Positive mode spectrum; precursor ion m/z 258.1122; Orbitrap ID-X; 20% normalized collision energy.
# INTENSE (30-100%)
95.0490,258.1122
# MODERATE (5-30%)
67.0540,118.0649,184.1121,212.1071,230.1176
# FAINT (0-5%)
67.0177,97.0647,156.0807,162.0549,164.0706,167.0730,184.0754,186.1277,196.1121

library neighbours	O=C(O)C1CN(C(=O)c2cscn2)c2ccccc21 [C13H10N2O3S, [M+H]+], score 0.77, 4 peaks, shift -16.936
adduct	[M+H]+
neutral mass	257.1052
formula	C15H15NO3
precursor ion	C15H16NO3+
smiles	O=C(O)C1CN(C(=O)C2CC23CC3)c2ccccc21
name	1-{spiro[2.2]pentane-1-carbonyl}-2,3-dihydro-1H-indole-3-carboxylic acid
